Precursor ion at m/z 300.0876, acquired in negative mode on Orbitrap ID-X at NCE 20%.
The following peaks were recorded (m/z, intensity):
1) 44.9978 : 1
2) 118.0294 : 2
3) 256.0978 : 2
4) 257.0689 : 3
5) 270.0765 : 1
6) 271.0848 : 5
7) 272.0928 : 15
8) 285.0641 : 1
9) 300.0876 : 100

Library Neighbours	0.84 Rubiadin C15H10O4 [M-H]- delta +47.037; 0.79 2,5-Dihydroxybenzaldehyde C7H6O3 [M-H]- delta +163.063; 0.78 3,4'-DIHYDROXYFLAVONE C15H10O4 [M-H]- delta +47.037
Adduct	[M-H]-
Neutral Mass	301.0950
Formula	C16H15NO5
Fragments	272.0928 C15H14NO4-; 271.0848 C15H13NO4-
Neutral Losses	CO (carbon monoxide) to 272.0928
Smiles	COc1cc(OC)cc(C(=O)Nc2ccc3c(c2)OCO3)c1
Name	N-(1,3-benzodioxol-5-yl)-3,5-dimethoxybenzamide
